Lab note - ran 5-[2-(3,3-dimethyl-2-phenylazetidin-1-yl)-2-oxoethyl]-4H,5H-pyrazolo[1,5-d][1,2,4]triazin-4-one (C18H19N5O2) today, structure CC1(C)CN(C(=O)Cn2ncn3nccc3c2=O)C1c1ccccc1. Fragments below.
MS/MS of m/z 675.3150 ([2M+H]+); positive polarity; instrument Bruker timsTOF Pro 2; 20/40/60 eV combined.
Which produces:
[338.1621, 100];
[177.0414, 63];
[149.0459, 35];
[145.1020, 9];
[194.0677, 7];
[206.0680, 2]
